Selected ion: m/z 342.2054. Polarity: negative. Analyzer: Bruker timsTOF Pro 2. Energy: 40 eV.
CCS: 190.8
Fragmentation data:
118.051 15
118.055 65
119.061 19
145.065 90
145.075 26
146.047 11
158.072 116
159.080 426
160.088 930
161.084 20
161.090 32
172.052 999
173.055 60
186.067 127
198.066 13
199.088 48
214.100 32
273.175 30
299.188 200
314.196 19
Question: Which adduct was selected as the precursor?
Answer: [M-H]-
Question: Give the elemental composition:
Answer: C17H25N7O
Question: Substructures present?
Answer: amide; tertiary amine; benzene ring; piperazine
Question: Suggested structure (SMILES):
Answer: Cc1ccc(NC(=O)C(C)N2CCN(C)CC2)cc1-n1nnnc1C
